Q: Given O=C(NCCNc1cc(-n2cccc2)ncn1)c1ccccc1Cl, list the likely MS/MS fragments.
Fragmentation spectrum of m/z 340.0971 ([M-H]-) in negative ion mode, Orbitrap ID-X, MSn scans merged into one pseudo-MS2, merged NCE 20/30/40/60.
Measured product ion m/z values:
<mass_to_charge>41.014 41.998 65.014 66.035 68.025 91.030 92.025 159.067 228.088 340.096</mass_to_charge>
<h>4 36 23 29 10 5 5 100 36 51</h>
<assignment>"" "CNO-" "C3HN2-" "C4H4N-" "" "C5H3N2-" "C4H2N3-" "C8H7N4-" "C11H10N5O-" "C17H15ClN5O-"</assignment>
